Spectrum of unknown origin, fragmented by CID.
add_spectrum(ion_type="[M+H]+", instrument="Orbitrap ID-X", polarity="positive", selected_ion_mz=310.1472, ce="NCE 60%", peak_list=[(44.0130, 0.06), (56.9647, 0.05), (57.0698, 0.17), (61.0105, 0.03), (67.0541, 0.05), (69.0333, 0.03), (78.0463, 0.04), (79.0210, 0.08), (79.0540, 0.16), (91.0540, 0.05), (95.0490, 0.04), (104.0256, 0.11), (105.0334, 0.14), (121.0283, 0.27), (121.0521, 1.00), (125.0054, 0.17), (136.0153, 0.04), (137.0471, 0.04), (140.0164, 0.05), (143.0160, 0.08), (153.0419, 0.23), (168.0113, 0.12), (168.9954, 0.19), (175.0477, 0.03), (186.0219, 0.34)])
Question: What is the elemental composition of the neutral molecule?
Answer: C16H23NO3S
Question: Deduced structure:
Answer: CC(C)(C)NC(=O)c1ccc(S(=O)(=O)C2CCCC2)cc1
